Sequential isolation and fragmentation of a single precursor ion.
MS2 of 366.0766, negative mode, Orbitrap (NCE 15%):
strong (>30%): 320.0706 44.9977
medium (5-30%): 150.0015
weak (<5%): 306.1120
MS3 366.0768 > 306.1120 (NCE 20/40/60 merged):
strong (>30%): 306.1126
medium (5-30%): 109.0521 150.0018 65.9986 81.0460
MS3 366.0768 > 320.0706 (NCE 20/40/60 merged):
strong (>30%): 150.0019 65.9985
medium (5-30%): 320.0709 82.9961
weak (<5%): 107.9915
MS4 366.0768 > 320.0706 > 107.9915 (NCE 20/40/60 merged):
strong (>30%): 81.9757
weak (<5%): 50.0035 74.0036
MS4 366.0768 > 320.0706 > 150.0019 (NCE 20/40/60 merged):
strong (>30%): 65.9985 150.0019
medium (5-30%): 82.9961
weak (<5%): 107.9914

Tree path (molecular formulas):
C15H16N3O6S- -(COS)-> C14H16N3O5-
C15H16N3O6S- -(CH2O2)-> C14H14N3O4S- -(C7H10N2O3)-> C7H4NOS-
- PRECURSOR_TYPE: [M+HCOO]-
- Anyone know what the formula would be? C14H15N3O4S
- Which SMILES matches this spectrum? NC(=O)C1(O)CCN(C(=O)c2cc(-c3cccs3)on2)CC1
